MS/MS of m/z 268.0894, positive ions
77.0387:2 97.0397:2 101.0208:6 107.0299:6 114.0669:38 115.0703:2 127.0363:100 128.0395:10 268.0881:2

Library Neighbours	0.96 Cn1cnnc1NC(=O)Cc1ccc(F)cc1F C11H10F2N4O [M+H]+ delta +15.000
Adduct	[M+H]+
Candidate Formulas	C12H11F2N3O2 (+0.7 ppm), C9H15ClF5N (+3.0 ppm), C8H18N3O3PS (+5.5 ppm), C6H13F4N3O4 (-7.8 ppm); 20 CHNOPSFCl formulas within 10 ppm
Formula	C12H11F2N3O2
Fragments	127.0363 C7H5F2+, 114.0669 C4H8N3O+
Smiles	CC(NC(=O)Cc1c(F)cccc1F)c1ncon1
Instrument	Bruker timsTOF Pro 2
Collision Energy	stepped 20/40/60 eV
Ccs	150.9
